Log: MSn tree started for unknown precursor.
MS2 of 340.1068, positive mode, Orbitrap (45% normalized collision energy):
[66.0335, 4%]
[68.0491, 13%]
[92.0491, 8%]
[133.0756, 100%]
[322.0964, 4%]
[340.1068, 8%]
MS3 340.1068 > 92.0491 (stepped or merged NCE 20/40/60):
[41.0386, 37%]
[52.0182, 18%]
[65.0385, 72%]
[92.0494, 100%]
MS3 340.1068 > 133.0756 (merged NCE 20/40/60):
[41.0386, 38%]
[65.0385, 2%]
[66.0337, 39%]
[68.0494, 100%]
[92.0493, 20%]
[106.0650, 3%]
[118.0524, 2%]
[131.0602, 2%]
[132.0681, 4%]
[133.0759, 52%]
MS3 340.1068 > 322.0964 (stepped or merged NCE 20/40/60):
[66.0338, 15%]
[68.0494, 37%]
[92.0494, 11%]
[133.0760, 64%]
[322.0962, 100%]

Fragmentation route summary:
C16H14F4N3O+ -(C10H8F4N2O)-> C6H6N+
C16H14F4N3O+ -(C8H5F4NO)-> C8H9N2+
C16H14F4N3O+ -(H2O)-> C16H12F4N3+
ADDUCT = [M+H]+
FORMULA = C16H13F4N3O
SMILES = Cc1cc(C(=O)Nc2cccc(C(F)(F)F)c2F)nc(C2CC2)n1
